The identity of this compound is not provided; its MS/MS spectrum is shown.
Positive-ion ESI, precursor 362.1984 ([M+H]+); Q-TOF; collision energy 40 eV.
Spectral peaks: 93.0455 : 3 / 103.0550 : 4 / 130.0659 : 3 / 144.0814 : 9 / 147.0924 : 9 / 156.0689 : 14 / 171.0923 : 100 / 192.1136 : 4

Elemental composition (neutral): C21H23N5O. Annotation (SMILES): CC(NC(=O)c1cc(N2CCCC2)ccn1)c1ccccc1-n1cccn1.
